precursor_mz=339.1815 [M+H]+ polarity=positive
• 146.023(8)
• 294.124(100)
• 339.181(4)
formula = C19H22N4O2
precursor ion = C19H23N4O2+
fragments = 294.124 C17H16N3O2+; 146.023 C8H4NO2+
rdbe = 11
smiles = CCNC(=O)c1ccc(NC(=O)N2CCCC2c2cccnc2)cc1
instrument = Orbitrap ID-X
collision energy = 20% (normalized)
